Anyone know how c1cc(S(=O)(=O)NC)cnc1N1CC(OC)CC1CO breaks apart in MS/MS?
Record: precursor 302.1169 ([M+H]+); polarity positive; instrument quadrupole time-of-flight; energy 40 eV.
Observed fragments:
large (30-100%): [158.0842 [C10H10N2+],226.0651 [C9H12N3O2S+],212.0494 [C8H10N3O2S+],252.0808 [C11H14N3O2S+],132.0684 [C8H8N2+]]
medium (5-30%): [131.0619 [C8H7N2+],119.0606 [C7H7N2+],270.0911 [C11H16N3O3S+]]
Collision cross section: 170.3
